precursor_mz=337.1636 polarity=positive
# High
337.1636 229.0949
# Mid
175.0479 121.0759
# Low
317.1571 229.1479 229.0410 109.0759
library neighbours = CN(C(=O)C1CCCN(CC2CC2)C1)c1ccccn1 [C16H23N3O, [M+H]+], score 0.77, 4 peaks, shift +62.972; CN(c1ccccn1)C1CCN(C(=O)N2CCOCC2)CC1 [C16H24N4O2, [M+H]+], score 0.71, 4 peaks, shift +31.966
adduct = [M+H]+
candidate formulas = C12H25N4O5P (+0.2 ppm), C17H19F3N4 (+0.4 ppm), C7H17F5N10 (+1.6 ppm), C14H20F4N4O (-3.0 ppm); 19 CHNOPSFCl formulas within 5 ppm
formula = C17H19F3N4
smiles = C1CC(N(C)c2ccccn2)CCN1c1ccc(C(F)(F)F)cn1
instrument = Orbitrap ID-X
collision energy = 20% (normalized)
